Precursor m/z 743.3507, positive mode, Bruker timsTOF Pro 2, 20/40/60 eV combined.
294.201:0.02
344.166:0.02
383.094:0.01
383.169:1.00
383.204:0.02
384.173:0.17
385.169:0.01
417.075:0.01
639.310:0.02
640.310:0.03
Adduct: [2M+Na]+
Neutral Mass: 360.1798
Formula: C18H24N4O4
Fragments: 383.169 C18H24N4NaO4+
